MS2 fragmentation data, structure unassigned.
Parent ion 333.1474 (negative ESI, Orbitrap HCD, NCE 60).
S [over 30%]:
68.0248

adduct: [M-H]-
neutral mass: 334.1542
formula: C18H18N6O
groups: amide, benzene ring, pyrimidine
smiles: Cc1ncc(C(=O)Nc2ccc(Cn3cncn3)cc2)c(C2CC2)n1
